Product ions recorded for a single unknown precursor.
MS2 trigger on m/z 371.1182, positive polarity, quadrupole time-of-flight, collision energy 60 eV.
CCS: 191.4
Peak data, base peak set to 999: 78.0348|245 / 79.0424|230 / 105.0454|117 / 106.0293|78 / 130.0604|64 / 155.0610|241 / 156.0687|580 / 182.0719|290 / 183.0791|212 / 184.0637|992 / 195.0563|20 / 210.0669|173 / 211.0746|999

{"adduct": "[M+H]+", "neutral_mass": "370.1100", "precursor_ion": "C18H19N4O3S+", "fragments": "210.0669 C12H8N3O+, 182.0719 C11H8N3+, 105.0454 C6H5N2+, 79.0424 C5H5N+, 78.0348 C5H4N+", "formula": "C18H18N4O3S", "rdbe": "12", "groups": "aniline nitrogen; nitrile; sulfonamide; benzene ring; pyridine", "smiles": "S(=O)(=O)(CCC(C)(C)C#N)Nc1ccc2nc(-c3ccccn3)oc2c1"}
